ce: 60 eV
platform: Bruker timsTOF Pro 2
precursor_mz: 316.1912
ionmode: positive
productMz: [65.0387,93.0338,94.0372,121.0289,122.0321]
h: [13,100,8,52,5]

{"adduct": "[M+H]+", "formula": "C19H25NO3", "groups": "amide, alcohol, benzene ring, pyrrolidine", "smiles": "O=C(c1cccc(OC2CCCC2)c1)N1CCC(O)(C2CC2)C1"}
